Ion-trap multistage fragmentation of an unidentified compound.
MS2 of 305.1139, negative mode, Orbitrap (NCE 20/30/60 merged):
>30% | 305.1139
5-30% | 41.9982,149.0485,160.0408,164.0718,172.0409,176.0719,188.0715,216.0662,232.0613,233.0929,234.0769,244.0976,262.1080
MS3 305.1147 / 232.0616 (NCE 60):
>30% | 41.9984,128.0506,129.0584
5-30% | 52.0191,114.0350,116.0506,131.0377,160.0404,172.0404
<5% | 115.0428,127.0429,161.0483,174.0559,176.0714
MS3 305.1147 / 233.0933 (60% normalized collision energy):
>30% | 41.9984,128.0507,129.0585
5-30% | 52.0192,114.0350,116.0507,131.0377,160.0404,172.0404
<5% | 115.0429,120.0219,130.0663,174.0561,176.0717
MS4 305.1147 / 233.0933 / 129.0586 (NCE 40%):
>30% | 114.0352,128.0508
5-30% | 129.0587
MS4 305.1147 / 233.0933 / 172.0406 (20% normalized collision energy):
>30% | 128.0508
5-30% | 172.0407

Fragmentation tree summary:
C15H17N2O5-, minus C3H7NO gives C12H10NO4-
C15H17N2O5-, minus C3H4O2 gives C12H13N2O3-, minus C3H6NO3 gives C9H7N-
C15H17N2O5-, minus C3H4O2 gives C12H13N2O3-, minus C2H7NO gives C10H6NO2-
{"adduct": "[M-H]-", "formula": "C15H18N2O5", "smiles": "COC(=O)c1ccc2c(c1)CCC(NC(=O)C(C)O)C(=O)N2"}
